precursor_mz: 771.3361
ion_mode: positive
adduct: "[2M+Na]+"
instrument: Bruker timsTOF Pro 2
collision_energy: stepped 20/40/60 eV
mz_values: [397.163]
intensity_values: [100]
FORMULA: C22H22N4O2
FRAGMENTS: 397.163 C22H22N4NaO2+
